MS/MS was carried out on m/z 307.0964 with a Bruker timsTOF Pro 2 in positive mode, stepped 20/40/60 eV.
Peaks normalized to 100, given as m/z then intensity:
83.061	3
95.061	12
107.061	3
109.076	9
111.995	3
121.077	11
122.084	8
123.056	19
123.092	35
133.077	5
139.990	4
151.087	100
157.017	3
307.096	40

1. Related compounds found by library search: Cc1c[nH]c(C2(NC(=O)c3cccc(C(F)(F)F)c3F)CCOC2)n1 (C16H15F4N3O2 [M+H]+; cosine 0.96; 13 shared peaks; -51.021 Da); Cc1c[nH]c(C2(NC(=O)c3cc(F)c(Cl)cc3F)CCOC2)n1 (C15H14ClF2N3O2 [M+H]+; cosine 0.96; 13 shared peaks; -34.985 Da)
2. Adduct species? [M+H]+
3. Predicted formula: C14H15ClN4O2
4. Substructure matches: amide; pyridine; imidazole; aryl chloride
5. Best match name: 3-chloro-N-[3-(4-methyl-1H-imidazol-2-yl)oxolan-3-yl]pyridine-4-carboxamide
6. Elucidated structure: Cc1c[nH]c(C2(NC(=O)c3ccncc3Cl)CCOC2)n1
